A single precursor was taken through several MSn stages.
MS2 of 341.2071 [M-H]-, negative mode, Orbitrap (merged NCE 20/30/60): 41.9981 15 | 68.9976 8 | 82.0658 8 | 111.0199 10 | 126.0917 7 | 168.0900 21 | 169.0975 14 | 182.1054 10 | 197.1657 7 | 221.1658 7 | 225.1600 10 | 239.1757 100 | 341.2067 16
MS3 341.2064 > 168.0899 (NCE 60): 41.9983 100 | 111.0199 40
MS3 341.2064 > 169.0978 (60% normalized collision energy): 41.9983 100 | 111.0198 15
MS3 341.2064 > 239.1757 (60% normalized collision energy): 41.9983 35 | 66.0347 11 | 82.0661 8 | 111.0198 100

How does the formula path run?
C17H29N2O5- -(C9H17O3)-> C8H12N2O2-
C17H29N2O5- -(C9H16O3)-> C8H13N2O2-
C17H29N2O5- -(C4H6O3)-> C13H23N2O2-
FORMULA: C17H30N2O5
CLASS: Oxirane carboxylic acids and derivatives
SMILES: CCOC(=O)C1OC1C(=O)NC(CC(C)C)C(=O)NCCC(C)C
NAME: Aloxistatin
